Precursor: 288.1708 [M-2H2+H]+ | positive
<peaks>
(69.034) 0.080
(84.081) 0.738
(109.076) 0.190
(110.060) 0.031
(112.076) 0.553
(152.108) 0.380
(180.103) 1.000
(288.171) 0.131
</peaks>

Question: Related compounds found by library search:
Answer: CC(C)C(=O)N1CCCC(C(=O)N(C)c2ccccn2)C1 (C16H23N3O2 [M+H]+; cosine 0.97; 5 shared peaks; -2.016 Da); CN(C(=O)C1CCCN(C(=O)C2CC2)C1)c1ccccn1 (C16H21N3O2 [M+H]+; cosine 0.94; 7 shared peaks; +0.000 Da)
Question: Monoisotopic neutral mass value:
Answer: 291.1947
Question: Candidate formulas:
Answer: C16H25N3O2 (+0.5 ppm), C9H25N9S (-1.9 ppm), C13H26FN3O3 (-3.4 ppm), C14H24F3N3 (+8.9 ppm), C12H21N9 (+9.7 ppm); 9 CHNOPSFCl formulas within 10 ppm
Question: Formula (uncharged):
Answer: C16H25N3O2
Question: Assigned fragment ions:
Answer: 180.103 C10H14NO2+, 152.108 C9H14NO+, 112.076 C6H10NO+, 109.076 C6H9N2+, 84.081 C5H10N+
Question: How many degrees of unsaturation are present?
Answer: 6
Question: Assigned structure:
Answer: C(C)(C)n1ccc(C(=O)NC(C2CC2)C(CO)C2CC2)n1
Question: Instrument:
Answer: Bruker timsTOF Pro 2
Question: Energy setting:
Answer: stepped 20/40/60 eV
Question: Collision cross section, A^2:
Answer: 160.3
